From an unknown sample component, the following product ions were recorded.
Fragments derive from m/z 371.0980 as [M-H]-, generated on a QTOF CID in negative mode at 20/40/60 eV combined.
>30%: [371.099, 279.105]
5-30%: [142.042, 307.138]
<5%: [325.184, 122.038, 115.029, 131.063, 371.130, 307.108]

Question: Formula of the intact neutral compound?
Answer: C18H17FN4O2S
Question: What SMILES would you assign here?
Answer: O=S1(=O)CCCN1c1ccc(CNc2ncnc3ccccc23)cc1F
